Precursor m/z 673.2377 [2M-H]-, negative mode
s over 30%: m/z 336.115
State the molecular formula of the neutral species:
C19H16FN3O2
Q: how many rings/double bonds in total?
13
Instrument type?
Bruker timsTOF Pro 2
Which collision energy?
20 eV
CCS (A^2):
247.9
